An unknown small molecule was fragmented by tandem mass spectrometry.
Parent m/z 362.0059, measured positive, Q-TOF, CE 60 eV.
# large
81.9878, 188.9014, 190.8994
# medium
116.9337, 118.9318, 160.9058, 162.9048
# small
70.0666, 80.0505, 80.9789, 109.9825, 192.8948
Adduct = [M+H]+
Formula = C13H16BrNO4S
Name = 3-[1-(4-bromothiophen-2-yl)-N-[(oxolan-2-yl)methyl]formamido]propanoic acid
Smiles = O=C(O)CCN(CC1CCCO1)C(=O)c1cc(Br)cs1
